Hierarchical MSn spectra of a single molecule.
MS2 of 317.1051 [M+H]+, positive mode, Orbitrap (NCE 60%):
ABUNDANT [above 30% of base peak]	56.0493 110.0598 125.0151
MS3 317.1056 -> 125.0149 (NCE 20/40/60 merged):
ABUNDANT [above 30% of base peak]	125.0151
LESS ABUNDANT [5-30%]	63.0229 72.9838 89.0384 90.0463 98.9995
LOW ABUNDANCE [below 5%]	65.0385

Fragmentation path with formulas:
C17H18ClN2O2+ -(C10H12N2O2)-> C7H6Cl+
Q: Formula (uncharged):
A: C17H17ClN2O2
Q: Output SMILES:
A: Cc1cc(OC2CN(C(=O)Cc3ccc(Cl)cc3)C2)ccn1
